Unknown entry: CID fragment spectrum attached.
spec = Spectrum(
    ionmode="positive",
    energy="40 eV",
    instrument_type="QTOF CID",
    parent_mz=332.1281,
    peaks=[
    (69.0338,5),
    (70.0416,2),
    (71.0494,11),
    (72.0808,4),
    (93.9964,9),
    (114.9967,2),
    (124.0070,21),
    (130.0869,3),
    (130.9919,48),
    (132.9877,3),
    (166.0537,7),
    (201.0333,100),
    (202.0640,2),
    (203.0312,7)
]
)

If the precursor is [M+H]+, then M = 332.1281 - 1.0073 = 331.1208 Da.
Mass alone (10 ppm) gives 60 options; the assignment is C13H21N3O5S, error +1.9 ppm, RDBE 5.
Product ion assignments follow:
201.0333 C7H9N2O3S+, loss of C6H13NO2
166.0537 C5H12NO3S+, loss of C8H10N2O2
130.9919 C3H3N2O2S+, loss of C10H19NO3
124.0070 C2H6NO3S+, loss of C11H16N2O2
72.0808 C4H10N+, loss of C9H12N2O5S
71.0494 C4H7O+, loss of C9H15N3O4S
69.0338 C4H5O+, loss of C9H17N3O4S
Cleaved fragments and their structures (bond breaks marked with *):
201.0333 *S(=O)(=O)c1cnn(C2CCOC2)c1
166.0537 *C(=O)CN(CCC)S(*)(=O)=O
130.9919 *n1cc(S(*)(=O)=O)cn1
72.0808 *CN(*)CCC
These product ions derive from CCCN(CC(=O)OC)S(=O)(=O)c1cnn(C2CCOC2)c1, molecular formula C13H21N3O5S.
